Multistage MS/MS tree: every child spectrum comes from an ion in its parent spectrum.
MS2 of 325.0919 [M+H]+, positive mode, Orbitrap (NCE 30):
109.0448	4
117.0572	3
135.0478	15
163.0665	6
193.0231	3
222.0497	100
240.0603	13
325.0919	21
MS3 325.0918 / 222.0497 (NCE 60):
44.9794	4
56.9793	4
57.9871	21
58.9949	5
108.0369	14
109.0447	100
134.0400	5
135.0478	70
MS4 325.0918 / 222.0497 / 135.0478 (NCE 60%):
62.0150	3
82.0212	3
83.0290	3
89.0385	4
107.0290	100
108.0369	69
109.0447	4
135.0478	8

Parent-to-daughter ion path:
C17H14FN4S+, minus C7H5N gives C10H9FN3S+
- Molecular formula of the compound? C17H13FN4S
- Connectivity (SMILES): Fc1ccc(Cc2nc3n(n2)N=C(c2ccccc2)CS3)cc1
